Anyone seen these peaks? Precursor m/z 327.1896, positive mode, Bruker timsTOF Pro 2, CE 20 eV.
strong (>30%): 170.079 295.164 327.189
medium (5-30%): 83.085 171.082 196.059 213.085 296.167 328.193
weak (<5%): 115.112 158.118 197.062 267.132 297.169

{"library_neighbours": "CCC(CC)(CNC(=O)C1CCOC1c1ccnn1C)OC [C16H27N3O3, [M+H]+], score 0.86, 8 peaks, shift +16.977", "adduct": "[M+H]+", "formula": "C14H25F3N2O3", "fragments": "295.164 C13H22F3N2O2+; 213.085 C7H12F3N2O2+; 170.079 C6H11F3NO+", "neutral_losses": "CH4O (methanol) to 295.164", "smiles": "CC(C)C(CCOC)NC(=O)N1CCC(O)(C(F)(F)F)CC1", "name": "4-hydroxy-N-(1-methoxy-4-methylpentan-3-yl)-4-(trifluoromethyl)piperidine-1-carboxamide"}
